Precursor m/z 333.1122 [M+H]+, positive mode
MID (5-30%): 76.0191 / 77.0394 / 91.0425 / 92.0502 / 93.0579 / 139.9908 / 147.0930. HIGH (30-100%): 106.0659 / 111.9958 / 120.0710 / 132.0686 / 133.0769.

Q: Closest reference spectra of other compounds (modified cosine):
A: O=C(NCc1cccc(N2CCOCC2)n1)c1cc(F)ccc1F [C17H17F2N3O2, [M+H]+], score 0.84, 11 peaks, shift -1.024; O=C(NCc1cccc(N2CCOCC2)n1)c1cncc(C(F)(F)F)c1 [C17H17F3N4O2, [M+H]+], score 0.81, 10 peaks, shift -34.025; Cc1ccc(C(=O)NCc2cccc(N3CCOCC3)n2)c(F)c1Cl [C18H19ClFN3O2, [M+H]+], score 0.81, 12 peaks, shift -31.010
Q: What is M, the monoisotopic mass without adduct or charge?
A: 332.1040
Q: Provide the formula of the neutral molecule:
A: C16H17ClN4O2
Q: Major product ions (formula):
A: 139.9908 C6H3ClNO+; 133.0769 C8H9N2+; 132.0686 C8H8N2+; 111.9958 C5H3ClN+; 93.0579 C6H7N+; 92.0502 C6H6N+; 91.0425 C6H5N+; 76.0191 C5H2N+
Q: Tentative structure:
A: O=C(NCc1cccc(N2CCOCC2)n1)c1cncc(Cl)c1
Q: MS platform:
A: Bruker timsTOF Pro 2
Q: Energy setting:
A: 60 eV
Q: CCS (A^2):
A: 179.3
